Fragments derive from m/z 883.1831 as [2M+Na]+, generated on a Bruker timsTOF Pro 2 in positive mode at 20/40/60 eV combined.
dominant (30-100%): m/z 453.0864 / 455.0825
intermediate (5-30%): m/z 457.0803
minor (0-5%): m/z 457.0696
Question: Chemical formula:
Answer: C21H20Cl2N4O2
